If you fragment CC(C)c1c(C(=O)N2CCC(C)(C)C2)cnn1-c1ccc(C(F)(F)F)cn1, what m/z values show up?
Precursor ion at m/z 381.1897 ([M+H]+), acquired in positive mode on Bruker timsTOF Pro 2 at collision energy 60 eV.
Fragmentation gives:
mass_to_charge 146.022 int 100 | mass_to_charge 282.087 int 32 | mass_to_charge 254.091 int 29 | mass_to_charge 213.028 int 25 | mass_to_charge 213.065 int 22 | mass_to_charge 238.061 int 22 | mass_to_charge 173.033 int 22 | mass_to_charge 227.081 int 20
Collision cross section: 191.6
